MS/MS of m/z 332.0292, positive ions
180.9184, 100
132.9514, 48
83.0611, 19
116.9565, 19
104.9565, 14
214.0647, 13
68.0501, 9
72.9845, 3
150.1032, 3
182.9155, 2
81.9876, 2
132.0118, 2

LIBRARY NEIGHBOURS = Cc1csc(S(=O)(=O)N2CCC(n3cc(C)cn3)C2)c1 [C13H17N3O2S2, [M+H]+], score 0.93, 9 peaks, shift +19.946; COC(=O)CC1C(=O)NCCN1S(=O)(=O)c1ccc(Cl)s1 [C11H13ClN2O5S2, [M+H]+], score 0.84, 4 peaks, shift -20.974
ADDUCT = [M+H]+
FORMULA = C12H14ClN3O2S2
FRAGMENTS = 214.0647 C8H12N3O2S+, 180.9184 C4H2ClO2S2+, 116.9565 C4H2ClS+, 83.0611 C4H7N2+, 68.0501 C4H6N+
GROUPS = sulfonamide; pyrrolidine; thiophene; pyrazole; aryl chloride
SMILES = Cc1cnn(C2CCN(S(=O)(=O)c3sccc3Cl)C2)c1
NAME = 1-{1-[(3-chlorothiophen-2-yl)sulfonyl]pyrrolidin-3-yl}-4-methyl-1H-pyrazole
INSTRUMENT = Bruker timsTOF Pro 2
COLLISION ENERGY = 40 eV
CCS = 167.6
